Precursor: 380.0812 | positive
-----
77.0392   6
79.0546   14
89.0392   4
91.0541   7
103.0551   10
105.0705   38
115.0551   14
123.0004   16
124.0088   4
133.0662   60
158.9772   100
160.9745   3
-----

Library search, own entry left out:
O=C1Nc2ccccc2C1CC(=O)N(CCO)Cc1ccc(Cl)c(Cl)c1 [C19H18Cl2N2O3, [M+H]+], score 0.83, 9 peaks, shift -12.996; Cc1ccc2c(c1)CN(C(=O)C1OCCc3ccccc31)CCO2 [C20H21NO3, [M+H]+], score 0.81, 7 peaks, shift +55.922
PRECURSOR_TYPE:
[M+H]+
Deduce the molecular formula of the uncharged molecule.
C19H19Cl2NO3
Structure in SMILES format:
c12ccccc1C(C(=O)N(CCO)Cc1ccc(Cl)c(Cl)c1)OCC2
MS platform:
Bruker timsTOF Pro 2
Which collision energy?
60 eV
CCS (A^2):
184.9
